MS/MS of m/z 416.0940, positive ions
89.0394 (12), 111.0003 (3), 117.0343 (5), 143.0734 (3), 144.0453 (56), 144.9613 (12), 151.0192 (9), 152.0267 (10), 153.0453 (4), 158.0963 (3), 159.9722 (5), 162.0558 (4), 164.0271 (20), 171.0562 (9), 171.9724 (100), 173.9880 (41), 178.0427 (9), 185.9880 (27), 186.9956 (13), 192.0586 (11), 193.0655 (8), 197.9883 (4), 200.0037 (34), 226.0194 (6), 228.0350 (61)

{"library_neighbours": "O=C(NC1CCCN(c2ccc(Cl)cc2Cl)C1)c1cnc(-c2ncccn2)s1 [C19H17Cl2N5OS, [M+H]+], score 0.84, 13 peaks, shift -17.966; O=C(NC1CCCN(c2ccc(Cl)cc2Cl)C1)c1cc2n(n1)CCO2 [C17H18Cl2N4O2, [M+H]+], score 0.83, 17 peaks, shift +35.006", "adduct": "[M+H]+", "candidate_formulas": "C21H19Cl2N3O2 (+3.1 ppm), C23H20Cl2FNO (-9.3 ppm), C16H15F2N3O8 (+9.6 ppm); 223 CHNOPSFCl formulas within 10 ppm", "formula": "C21H19Cl2N3O2", "fragments": "228.0350 C11H12Cl2N+; 171.9724 C7H4Cl2N+; 144.0453 C9H6NO+", "groups": "amide; aniline nitrogen; benzene ring; pyridine; piperidine; aryl chloride", "smiles": "O=C(NC1CCCN(c2ccc(Cl)cc2Cl)C1)c1cc2ccccc2c(=O)[nH]1", "instrument": "Bruker timsTOF Pro 2", "collision_energy": "60 eV", "ccs": "199.2"}
